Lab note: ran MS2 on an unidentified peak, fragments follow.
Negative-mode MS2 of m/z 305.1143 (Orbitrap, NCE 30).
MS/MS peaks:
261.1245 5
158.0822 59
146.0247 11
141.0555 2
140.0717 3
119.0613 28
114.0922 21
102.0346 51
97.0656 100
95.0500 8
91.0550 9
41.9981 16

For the [M-H]- case the neutral comes to 305.1143 + 1.0073 = 306.1216 Da.
Mass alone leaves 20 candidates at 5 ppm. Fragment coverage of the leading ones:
C15H18N2O5 0.0 ppm, 100%
C13H20F2N2O2S +0.7 ppm, 97%
C10H19ClN6O3 +2.8 ppm, 78%
C9H19N6O4P +3.4 ppm, 95%
Chosen: C15H18N2O5. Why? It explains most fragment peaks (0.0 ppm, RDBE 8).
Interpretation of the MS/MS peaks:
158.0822 C7H12NO3-, loss of C8H5NO2
146.0247 C8H4NO2-, loss of C7H13NO3
119.0613 C7H7N2-, loss of C8H10O5
114.0922 C6H12NO-, loss of C9H5NO4
102.0346 C7H4N-, loss of C8H13NO5
97.0656 C6H9O-, loss of C9H8N2O4
41.9981 CNO-, loss of C14H17NO4; cyanate
Assign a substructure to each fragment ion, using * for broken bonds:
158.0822 *NC(=O)CCCCCC(=O)O
146.0247 *N=Cc1ccccc1C(=O)O
119.0613 *NN=Cc1ccccc1*
114.0922 *CCCCCC(=O)N*
Our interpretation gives IDE1 (C15H18N2O5): O=C(O)CCCCCC(=O)NN=Cc1ccccc1C(=O)O
Heads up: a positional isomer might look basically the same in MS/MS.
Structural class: Benzenoids > Benzene and substituted derivatives > Benzoic acids and derivatives
